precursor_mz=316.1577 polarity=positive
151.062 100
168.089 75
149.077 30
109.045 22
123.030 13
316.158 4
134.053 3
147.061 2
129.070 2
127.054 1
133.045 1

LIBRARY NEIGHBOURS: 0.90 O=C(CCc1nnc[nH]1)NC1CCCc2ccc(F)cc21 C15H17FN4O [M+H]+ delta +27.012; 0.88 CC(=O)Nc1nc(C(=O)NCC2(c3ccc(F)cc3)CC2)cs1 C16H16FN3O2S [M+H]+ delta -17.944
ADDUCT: [M+H]+
FORMULA: C16H18FN5O
FRAGMENTS: 168.089 C6H10N5O+, 151.062 C6H7N4O+, 149.077 C10H10F+
DIAGNOSTIC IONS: 109.045 = fluorobenzyl
SMILES: O=C(NC1CCCc2ccc(F)cc21)c1nc2n(n1)CCCN2
INSTRUMENT: Bruker timsTOF Pro 2
COLLISION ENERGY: stepped 20/40/60 eV
CCS: 181.4
